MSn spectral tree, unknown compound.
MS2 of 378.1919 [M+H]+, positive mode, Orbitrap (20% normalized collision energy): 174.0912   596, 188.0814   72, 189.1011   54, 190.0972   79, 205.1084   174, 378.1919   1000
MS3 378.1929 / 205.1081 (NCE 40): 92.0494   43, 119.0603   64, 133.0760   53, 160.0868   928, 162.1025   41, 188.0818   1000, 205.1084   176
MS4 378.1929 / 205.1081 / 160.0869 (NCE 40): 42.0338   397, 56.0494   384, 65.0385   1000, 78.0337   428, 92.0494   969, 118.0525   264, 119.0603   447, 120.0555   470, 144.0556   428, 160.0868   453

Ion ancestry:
C21H24N5O2+, minus C11H11NO gives C10H13N4O+, minus CH3NO gives C9H10N3+
Question: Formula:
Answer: C21H23N5O2
Question: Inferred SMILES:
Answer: Cc1nc2c(cc1C(=O)NC(C)c1ccc3c(c1)CCC(=O)N3)c(C)nn2C
